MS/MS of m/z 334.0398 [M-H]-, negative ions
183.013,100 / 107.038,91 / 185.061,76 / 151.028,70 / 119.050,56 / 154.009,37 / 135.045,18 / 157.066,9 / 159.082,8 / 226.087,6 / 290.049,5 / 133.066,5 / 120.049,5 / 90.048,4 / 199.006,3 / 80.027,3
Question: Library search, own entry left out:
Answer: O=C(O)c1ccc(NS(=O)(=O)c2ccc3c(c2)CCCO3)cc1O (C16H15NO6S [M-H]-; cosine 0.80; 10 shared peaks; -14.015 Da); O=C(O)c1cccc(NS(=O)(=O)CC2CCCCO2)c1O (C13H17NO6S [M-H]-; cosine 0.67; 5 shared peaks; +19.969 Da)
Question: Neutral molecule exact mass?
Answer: 335.0464
Question: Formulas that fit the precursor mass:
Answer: C15H13NO6S (+2.1 ppm), C12H12ClF2N3O4 (-4.1 ppm), C13H8ClF2N7 (-8.1 ppm), C8H5F4N9O2 (-9.4 ppm); 91 CHNOPSFCl formulas within 10 ppm
Question: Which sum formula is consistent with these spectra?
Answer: C15H13NO6S
Question: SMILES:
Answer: O=C(O)c1ccc(NS(=O)(=O)c2ccc3c(c2)COC3)cc1O
Question: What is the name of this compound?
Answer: 4-(1,3-dihydro-2-benzofuran-5-sulfonamido)-2-hydroxybenzoic acid
Question: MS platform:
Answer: Bruker timsTOF Pro 2
Question: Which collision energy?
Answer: 40 eV
Question: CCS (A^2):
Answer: 171.0
